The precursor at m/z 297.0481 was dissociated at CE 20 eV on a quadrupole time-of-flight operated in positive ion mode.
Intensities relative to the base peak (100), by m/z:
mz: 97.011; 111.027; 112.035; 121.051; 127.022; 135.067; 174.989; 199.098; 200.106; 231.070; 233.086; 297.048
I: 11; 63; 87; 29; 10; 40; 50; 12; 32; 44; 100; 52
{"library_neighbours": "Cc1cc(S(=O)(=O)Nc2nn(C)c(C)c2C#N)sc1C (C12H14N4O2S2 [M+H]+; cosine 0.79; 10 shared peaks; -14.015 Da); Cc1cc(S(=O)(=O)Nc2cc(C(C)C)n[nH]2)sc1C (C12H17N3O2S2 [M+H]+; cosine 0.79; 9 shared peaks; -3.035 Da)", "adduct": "[M+H]+", "neutral_mass": "296.0402", "candidate_formulas": "C11H12N4O2S2 (+2.2 ppm), C16H9FN2OS (-3.8 ppm), C9H14FN2O4PS (+4.2 ppm), C12H15Cl2FO3 (+8.8 ppm); 70 CHNOPSFCl formulas within 10 ppm", "formula": "C11H12N4O2S2", "fragments": "174.989 C6H7O2S2+; 121.051 C5H5N4+; 112.035 C6H8S+; 111.027 C6H7S+; 97.011 C5H5S+", "smiles": "Cc1cc(S(=O)(=O)Nc2nn(C)cc2C#N)sc1C"}
